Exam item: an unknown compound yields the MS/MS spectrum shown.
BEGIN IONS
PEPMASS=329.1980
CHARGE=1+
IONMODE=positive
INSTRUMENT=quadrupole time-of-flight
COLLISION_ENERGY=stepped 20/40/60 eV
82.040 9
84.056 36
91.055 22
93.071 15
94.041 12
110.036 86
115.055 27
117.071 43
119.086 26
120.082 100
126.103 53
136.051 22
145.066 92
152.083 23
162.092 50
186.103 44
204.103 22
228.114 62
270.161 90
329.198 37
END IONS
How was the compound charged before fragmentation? [M+H]+
Which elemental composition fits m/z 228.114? C13H14N3O+
Anyone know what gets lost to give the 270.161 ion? C2H5NO
Formula: C18H24N4O2
RDB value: 9
Substructure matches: amide, benzene ring, pyrazole
Proposed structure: CC(=O)NC(CC(=O)Nc1ccnn1C(C)C)c1ccc(C)cc1
